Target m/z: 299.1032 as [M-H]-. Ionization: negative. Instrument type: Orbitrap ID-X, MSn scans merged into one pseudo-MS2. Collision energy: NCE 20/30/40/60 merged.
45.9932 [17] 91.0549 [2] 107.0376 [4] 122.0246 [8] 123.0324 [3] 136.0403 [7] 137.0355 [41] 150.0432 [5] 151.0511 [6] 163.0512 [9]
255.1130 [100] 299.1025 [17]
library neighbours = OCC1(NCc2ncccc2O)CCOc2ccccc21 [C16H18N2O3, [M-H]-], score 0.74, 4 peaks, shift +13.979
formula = C16H16N2O4
class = Benzene and substituted derivatives / Benzoic acids and derivatives
smiles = O=C(O)c1cc([N+](=O)[O-])ccc1NCCCc1ccccc1
name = NPPB
